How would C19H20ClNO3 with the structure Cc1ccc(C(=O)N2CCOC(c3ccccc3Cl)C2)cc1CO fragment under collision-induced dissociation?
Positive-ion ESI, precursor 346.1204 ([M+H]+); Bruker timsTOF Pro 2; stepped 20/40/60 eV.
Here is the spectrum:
77.0392 130
91.0546 77
93.0706 21
103.0547 280
121.0653 67
131.0500 227
149.0604 999
179.0856 23
193.0899 48
241.0786 75
328.1104 55
346.1210 505
Ion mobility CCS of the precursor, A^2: 179.9
